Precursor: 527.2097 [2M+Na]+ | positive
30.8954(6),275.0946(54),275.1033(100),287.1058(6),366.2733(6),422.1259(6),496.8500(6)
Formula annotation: C12H16N2O4
Instrument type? Bruker timsTOF Pro 2
CE: 20 eV
Collision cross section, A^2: 211.0
